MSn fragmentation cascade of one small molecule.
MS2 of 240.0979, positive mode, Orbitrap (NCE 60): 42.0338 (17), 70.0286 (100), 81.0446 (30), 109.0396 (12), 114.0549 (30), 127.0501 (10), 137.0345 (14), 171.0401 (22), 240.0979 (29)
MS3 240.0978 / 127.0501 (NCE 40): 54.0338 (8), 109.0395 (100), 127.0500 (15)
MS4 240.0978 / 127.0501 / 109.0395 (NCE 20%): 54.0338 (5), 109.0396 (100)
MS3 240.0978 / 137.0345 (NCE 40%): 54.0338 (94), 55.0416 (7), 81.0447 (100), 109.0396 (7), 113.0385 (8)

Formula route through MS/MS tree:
C10H14N3O4+, minus C5H7NO2 gives C5H7N2O2+, minus H2O gives C5H5N2O+
C10H14N3O4+, minus C4H9NO2 gives C6H5N2O2+
Question: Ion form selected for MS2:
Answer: [M+H]+
Question: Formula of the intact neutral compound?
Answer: C10H13N3O4
Question: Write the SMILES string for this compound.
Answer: n1(C)nc(C(=O)N2CCOCC2)cc1C(=O)O
